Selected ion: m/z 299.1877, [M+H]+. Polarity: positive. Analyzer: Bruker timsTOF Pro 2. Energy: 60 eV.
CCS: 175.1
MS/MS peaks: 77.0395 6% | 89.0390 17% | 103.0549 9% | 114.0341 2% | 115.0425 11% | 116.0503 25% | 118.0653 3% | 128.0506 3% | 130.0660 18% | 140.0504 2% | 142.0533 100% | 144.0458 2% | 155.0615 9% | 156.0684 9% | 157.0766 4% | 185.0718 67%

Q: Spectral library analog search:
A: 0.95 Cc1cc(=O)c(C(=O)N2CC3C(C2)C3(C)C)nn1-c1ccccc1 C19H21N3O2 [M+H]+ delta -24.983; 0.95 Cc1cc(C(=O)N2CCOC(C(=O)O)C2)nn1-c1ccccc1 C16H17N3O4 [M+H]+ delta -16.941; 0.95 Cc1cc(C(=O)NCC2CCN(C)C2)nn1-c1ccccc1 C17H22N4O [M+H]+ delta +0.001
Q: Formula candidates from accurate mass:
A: C16H27ClN2O (-2.6 ppm), C17H22N4O (+3.6 ppm), C16H26O5 (+8.0 ppm); 16 CHNOPSFCl formulas within 10 ppm
Q: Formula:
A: C17H22N4O
Q: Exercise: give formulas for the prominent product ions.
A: 185.0718 C11H9N2O+; 157.0766 C10H9N2+; 156.0684 C10H8N2+; 155.0615 C10H7N2+; 142.0533 C9H6N2+; 128.0506 C9H6N+; 77.0395 C6H5+
Q: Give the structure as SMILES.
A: Cc1cc(C(=O)N2CCC(N)CC2C)nn1-c1ccccc1
